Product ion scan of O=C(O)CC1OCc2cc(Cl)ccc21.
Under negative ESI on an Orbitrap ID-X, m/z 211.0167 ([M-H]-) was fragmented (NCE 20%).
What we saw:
- s [over 30%]: 167.0262 [C9H8ClO-], 126.9950
- m [5 to 30%]: 211.0161 [C10H8ClO3-], 137.0158 [C8H6Cl-], 139.0327
